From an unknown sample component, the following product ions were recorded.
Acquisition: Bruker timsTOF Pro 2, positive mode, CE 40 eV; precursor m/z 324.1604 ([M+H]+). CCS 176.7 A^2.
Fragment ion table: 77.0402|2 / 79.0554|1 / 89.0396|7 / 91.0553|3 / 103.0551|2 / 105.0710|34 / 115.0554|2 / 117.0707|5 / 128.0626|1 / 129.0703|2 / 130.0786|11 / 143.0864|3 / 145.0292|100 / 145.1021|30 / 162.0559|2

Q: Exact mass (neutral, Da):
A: 323.1521
Q: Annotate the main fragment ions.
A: 145.1021 C11H13+; 145.0292 C9H5O2+; 130.0786 C10H10+; 105.0710 C8H9+; 89.0396 C7H5+
Q: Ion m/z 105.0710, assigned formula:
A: C8H9+
Q: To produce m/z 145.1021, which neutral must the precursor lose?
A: C9H9NO3
Q: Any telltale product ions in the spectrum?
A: 91.0553 = benzyl/tropylium
Q: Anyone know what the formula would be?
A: C20H21NO3
Q: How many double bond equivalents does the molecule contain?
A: 11
Q: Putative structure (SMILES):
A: Cc1ccc(CC(CO)CNC(=O)c2cc3ccccc3o2)cc1
Q: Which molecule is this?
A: N-{3-hydroxy-2-[(4-methylphenyl)methyl]propyl}-1-benzofuran-2-carboxamide
